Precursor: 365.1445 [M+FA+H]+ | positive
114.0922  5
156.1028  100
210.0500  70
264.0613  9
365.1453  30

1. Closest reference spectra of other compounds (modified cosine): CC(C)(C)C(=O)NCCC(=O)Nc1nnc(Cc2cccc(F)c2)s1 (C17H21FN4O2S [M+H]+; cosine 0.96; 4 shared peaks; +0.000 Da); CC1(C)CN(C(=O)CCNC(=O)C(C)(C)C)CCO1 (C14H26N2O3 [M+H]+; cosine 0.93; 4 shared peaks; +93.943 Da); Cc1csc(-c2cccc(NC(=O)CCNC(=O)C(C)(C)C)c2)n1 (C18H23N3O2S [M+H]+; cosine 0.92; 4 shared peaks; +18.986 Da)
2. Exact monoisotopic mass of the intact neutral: 318.1304
3. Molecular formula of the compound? C13H17F3N4O2
4. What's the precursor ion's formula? C14H20F3N4O4+
5. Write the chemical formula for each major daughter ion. 156.1028 C8H14NO2+, 114.0922 C6H12NO+
6. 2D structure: CC(=O)N1CCCC(C(=O)Nc2cc(C(F)(F)F)n(C)n2)C1
7. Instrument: Bruker timsTOF Pro 2
8. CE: 20 eV
9. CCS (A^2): 188.2
